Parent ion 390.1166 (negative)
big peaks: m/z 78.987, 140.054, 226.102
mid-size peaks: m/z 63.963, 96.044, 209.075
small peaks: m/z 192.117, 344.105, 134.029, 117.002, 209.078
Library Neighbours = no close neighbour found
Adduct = [M+HCOO]-
Candidate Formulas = C14H23N3O3S2 (+0.9 ppm), C11H24NO9P (-1.4 ppm), C11H24FN3O4S2 (-2.4 ppm), C11H16FN7O5 (-3.8 ppm), C13H18F2N5O2P (+5.2 ppm); 68 CHNOPSFCl formulas within 10 ppm
Formula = C14H23N3O3S2
Name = 1-[1-(4-tert-butyl-1,3-thiazol-2-yl)ethyl]-3-(1,1-dioxo-1lambda6-thiolan-3-yl)urea
Smiles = CC(NC(=O)NC1CCS(=O)(=O)C1)c1nc(C(C)(C)C)cs1
Instrument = Bruker timsTOF Pro 2
Collision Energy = 40 eV
Ccs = 200.2
